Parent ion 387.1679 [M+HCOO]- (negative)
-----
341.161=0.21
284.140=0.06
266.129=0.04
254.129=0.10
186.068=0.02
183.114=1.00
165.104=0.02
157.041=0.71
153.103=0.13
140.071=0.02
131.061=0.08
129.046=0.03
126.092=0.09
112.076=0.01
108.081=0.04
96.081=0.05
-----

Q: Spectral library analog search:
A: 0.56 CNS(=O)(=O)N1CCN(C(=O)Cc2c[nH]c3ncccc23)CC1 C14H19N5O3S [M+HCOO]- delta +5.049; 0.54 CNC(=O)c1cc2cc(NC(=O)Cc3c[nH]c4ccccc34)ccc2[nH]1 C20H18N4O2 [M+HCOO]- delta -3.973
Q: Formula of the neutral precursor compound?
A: C18H22N4O3
Q: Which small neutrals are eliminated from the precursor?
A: CH2O2 (formic acid from the adduct) to 341.161
Q: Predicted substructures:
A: amide; benzene ring; pyrrolidine; pyrazole
Q: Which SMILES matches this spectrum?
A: CNC(=O)C12CCOCC1CN(C(=O)Cc1ccc3cn[nH]c3c1)C2
Q: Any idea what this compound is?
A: (3aR,7aR)-2-[2-(1H-indazol-6-yl)acetyl]-N-methyl-octahydropyrano[3,4-c]pyrrole-7a-carboxamide
Q: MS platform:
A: Bruker timsTOF Pro 2
Q: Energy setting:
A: 40 eV
Q: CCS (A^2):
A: 196.6
